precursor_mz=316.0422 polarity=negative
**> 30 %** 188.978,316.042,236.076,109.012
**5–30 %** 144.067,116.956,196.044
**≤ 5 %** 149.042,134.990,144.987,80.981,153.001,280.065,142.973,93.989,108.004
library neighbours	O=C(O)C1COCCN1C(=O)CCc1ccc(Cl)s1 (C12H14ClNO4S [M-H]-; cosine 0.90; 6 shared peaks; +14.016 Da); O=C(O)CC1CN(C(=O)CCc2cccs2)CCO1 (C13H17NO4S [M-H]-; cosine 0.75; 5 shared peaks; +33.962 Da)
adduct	[M-H]-
neutral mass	317.0489
candidate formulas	C14H11F4NOS (-0.9 ppm), C7H11F3N5O4P (-1.9 ppm), C13H16ClNO4S (+2.0 ppm); 72 CHNOPSFCl formulas within 10 ppm
formula	C13H16ClNO4S
precursor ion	C13H15ClNO4S-
groups	carboxylic acid, amide, morpholine, thiophene, aryl chloride
smiles	O=C(O)CC1CN(C(=O)CCc2ccc(Cl)s2)CCO1
instrument	Bruker timsTOF Pro 2
collision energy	stepped 20/40/60 eV
ccs	172.0
